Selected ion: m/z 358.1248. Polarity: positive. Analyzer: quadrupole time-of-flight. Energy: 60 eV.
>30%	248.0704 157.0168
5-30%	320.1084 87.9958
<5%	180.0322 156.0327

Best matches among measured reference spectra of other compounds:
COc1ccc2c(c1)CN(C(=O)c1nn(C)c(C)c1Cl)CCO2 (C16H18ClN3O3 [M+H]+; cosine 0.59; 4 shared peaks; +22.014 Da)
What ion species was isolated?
[M+H]+
Formulas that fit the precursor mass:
C15H18ClF2N5O (+2.0 ppm), C14H18F2N5O2P (+2.5 ppm), C13H23ClF2N3O2P (-2.6 ppm), C16H24NO4PS (+3.2 ppm), C11H22F2N5O2PS (-6.9 ppm); 81 CHNOPSFCl formulas within 10 ppm
Provide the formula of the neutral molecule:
C15H18ClF2N5O
Formula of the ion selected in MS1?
C15H19ClF2N5O+
What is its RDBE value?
8
Translate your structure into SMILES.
Cc1c(Cl)c(C(=O)Nc2cc(C3CCC(F)(F)CC3)n[nH]2)nn1C
